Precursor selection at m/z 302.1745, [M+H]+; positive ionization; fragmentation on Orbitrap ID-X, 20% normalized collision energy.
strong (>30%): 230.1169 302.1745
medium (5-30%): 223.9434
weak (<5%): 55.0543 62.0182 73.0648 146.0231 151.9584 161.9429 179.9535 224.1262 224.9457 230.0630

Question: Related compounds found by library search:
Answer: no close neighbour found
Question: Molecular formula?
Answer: C13H24ClN5O
Question: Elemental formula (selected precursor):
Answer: C13H25ClN5O+
Question: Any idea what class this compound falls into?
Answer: Aminotriazines
Question: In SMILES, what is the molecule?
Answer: C(CC)CCCNc1nc(Cl)nc(NC(C)(C)CO)n1
